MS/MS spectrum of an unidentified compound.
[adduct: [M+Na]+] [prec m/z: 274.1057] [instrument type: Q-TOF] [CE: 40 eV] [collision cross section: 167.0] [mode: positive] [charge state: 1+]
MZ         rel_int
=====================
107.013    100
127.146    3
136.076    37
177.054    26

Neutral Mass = 251.1158
Precursor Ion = C13H17NNaO4+
Formula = C13H17NO4
Rdbe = 6
Groups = carboxylic acid, amide, piperidine, furan
Smiles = CCc1ccc(C(=O)N2CCCC(C(=O)O)C2)o1
